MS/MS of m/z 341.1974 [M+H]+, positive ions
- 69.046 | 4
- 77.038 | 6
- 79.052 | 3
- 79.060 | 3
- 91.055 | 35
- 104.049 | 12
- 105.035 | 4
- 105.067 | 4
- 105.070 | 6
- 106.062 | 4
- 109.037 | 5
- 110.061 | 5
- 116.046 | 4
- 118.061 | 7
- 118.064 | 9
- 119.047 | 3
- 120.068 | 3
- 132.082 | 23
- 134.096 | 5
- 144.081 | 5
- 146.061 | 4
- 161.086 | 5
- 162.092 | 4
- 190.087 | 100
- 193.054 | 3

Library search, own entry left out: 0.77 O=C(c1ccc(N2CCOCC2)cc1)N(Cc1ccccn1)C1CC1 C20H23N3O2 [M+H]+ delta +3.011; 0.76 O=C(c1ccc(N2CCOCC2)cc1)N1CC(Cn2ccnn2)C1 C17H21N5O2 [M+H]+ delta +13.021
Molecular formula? C19H24N4O2
Structural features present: amide, aniline nitrogen, benzene ring, morpholine, imidazole
Output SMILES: O=C(NC1CCCC1n1ccnc1)c1ccc(N2CCOCC2)cc1
Which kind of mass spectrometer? Bruker timsTOF Pro 2
Energy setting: 60 eV
CCS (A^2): 189.9
